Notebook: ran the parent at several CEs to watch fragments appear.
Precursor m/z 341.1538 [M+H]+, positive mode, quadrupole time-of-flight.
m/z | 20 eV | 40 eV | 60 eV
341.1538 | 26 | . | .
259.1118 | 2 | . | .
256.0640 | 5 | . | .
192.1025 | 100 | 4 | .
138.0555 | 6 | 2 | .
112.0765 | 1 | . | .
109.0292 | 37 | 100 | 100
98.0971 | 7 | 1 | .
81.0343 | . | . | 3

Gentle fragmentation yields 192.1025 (C11H14NO2+) as the main ion, while stronger fragmentation makes 109.0292 (C6H5O2+) the main ion.
What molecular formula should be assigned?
C16H24N2O4S
Structure, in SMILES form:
Cc1ccoc1C(=O)N1CCC(S(=O)(=O)N2CCCCC2)CC1
What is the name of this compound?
1-(3-methylfuran-2-carbonyl)-4-(piperidine-1-sulfonyl)piperidine
